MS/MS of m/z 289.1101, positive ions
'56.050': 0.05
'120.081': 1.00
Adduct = [M+H-H2O]+
Formula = C16H19ClN2O2
Fragments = 120.081 C8H10N+; 56.050 C3H6N+
Smiles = Cn1cccc1C(O)CCNC(=O)Cc1ccccc1Cl
Instrument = Orbitrap ID-X
Collision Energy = NCE 20
